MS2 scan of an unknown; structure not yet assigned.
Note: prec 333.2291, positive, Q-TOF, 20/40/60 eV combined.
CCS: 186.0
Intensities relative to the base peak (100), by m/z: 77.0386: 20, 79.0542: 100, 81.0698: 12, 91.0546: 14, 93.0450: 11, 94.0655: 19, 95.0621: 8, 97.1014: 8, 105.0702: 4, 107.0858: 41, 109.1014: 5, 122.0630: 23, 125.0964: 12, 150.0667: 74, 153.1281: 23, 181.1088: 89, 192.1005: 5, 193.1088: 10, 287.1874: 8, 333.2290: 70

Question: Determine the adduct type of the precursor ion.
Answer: [M+H]+
Question: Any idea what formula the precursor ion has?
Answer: C18H29N4O2+
Question: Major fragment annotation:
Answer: 181.1088 C8H13N4O+, 150.0667 C7H8N3O+, 79.0542 C6H7+
Question: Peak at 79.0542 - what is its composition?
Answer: C6H7+
Question: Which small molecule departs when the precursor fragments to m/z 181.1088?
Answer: C10H16O
Question: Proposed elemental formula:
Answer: C18H28N4O2
Question: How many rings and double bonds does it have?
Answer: 7
Question: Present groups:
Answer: amide; aniline nitrogen
Question: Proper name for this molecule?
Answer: 6-(dimethylamino)-N-{3-ethoxyspiro[3.4]octan-1-yl}-N-methylpyridazine-3-carboxamide
Question: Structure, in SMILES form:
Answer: CCOC1CC(N(C)C(=O)c2ccc(N(C)C)nn2)C12CCCC2
